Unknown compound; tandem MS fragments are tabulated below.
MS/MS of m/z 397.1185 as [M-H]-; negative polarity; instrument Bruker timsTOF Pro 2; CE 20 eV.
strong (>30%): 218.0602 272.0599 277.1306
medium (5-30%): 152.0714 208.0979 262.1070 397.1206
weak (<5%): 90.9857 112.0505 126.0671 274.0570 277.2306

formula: C16H22N4O6S
groups: amide, sulfone, methoxy, benzene ring
name: N-(3,4-dimethoxyphenyl)-2-[(5-hydroxy-4-propyl-4H-1,2,4-triazol-3-yl)sulfonyl]propanamide
smiles: CCCn1c(O)nnc1S(=O)(=O)C(C)C(=O)Nc1ccc(OC)c(OC)c1
